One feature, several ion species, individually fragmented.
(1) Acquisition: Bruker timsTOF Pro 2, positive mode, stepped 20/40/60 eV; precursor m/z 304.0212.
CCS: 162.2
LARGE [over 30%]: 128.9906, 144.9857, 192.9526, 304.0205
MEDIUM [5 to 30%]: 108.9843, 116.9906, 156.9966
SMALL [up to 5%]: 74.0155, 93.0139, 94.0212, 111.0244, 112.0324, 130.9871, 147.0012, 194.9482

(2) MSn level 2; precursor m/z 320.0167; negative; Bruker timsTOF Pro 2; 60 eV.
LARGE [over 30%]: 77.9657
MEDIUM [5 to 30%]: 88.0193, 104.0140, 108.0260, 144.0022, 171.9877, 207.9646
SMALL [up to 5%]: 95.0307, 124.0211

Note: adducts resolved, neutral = 321.0245 from 304.0212 as [M+H-H2O]+, 321.0240 from 320.0167 as [M-H]-.
1. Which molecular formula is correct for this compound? C12H13ClFNO4S
2. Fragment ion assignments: from the [M-H]- precursor, 207.9646 C6H4ClFNO2S-; 171.9877 C6H3FNO2S-; 77.9657 NO2S-
3. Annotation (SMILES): O=C(O)C1CCC(NS(=O)(=O)c2ccc(F)cc2Cl)C1
4. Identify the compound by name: rac-(1R,3S)-3-(2-chloro-4-fluorobenzenesulfonamido)cyclopentane-1-carboxylic acid
